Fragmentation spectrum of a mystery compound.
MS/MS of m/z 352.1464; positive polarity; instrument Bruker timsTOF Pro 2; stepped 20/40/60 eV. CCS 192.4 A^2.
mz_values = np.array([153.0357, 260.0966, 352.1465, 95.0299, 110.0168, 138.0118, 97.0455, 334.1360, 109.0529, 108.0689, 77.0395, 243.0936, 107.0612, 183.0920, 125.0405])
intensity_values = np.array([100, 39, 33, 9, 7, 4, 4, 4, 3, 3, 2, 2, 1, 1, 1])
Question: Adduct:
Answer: [M+H]+
Question: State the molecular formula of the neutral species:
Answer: C20H18FN3O2
Question: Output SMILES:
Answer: COc1ccc(F)cc1C(=O)Nc1ccc(NCc2ccccn2)cc1
